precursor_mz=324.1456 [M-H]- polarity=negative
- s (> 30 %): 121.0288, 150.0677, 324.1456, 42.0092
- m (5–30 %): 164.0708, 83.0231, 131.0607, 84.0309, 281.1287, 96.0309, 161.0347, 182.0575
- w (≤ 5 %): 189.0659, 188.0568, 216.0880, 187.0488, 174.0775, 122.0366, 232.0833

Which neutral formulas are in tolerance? C12H20ClN9 (-0.4 ppm), C17H19N5O2 (-3.1 ppm), C10H24FN7S2 (+3.1 ppm), C9H21ClFN9O (-4.0 ppm), C10H24N5O5P (+4.2 ppm); 15 CHNOPSFCl formulas within 5 ppm. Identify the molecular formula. C17H19N5O2. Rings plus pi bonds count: 11. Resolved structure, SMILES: CCOc1cccc(CNc2nn[nH]n2)c1OCc1ccccc1. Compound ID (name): N-[2-(benzyloxy)-3-ethoxybenzyl]-1H-tetrazol-5-amine. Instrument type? Orbitrap ID-X. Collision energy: NCE 30%.
